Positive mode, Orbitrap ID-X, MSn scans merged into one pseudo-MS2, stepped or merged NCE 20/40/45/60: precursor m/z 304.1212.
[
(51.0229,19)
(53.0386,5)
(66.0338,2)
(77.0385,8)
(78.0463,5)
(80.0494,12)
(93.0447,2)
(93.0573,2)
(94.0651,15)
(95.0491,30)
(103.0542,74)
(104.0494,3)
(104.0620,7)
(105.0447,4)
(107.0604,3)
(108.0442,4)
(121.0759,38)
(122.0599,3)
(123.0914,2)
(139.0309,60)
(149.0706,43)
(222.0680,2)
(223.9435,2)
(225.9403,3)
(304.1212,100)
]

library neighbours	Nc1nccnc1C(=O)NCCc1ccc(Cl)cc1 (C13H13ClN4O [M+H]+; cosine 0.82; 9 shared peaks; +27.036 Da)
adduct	[M+H]+
neutral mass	303.1138
candidate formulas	C16H18ClN3O (+0.3 ppm), C8H20Cl2FN7 (-0.7 ppm), C11H15F2N5O3 (-1.2 ppm), C10H19F2NO7 (+3.2 ppm), C11H18ClF4N3 (+4.6 ppm); 17 CHNOPSFCl formulas within 5 ppm
formula	C16H18ClN3O
diagnostic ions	77.0385 = phenyl
groups	amide; benzene ring; pyrazole; aryl chloride
smiles	Cn1cc(C2CC2C(=O)NCCc2ccc(Cl)cc2)cn1
